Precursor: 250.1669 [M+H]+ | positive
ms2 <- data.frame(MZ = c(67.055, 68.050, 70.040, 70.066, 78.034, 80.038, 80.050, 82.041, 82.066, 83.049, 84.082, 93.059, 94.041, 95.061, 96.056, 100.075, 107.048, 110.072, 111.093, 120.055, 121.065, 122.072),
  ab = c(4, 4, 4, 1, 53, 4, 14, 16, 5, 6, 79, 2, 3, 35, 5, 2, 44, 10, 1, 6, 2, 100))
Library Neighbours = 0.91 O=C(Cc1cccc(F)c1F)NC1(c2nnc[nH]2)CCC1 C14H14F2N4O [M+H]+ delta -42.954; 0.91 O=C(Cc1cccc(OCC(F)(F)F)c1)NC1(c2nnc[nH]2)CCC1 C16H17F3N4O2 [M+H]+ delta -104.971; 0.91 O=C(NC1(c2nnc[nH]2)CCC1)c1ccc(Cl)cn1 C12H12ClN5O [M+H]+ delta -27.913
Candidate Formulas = C12H19N5O (+2.7 ppm), C10H24N3O2P (-4.0 ppm), C12H27NS2 (+4.5 ppm), C11H24ClN3O (-4.7 ppm); 6 CHNOPSFCl formulas within 10 ppm
Formula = C12H19N5O
Fragments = 122.072 C6H8N3+; 120.055 C6H6N3+; 84.082 C5H10N+; 82.066 C5H8N+; 80.050 C5H6N+
Groups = amide, tertiary amine, pyrrolidine
Smiles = CN(C)CC1CCN(c2ccc(C(N)=O)nn2)C1
Name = 6-{3-[(dimethylamino)methyl]pyrrolidin-1-yl}pyridazine-3-carboxamide
Instrument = Bruker timsTOF Pro 2
Collision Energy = 60 eV
Ccs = 161.7
